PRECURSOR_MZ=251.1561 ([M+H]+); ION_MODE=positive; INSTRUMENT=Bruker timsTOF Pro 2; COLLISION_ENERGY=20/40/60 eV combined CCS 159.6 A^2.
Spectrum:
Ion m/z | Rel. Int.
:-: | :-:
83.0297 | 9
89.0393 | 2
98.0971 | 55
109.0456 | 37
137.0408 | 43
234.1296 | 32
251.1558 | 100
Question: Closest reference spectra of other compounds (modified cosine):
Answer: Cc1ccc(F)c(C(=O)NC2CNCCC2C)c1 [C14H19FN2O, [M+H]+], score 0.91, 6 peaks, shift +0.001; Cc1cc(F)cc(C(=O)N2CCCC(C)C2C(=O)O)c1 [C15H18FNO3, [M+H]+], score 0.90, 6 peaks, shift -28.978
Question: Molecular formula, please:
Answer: C14H19FN2O
Question: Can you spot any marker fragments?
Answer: 109.0456 = fluorobenzyl
Question: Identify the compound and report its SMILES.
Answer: Cc1ccc(C(=O)NC2CNCCC2C)cc1F
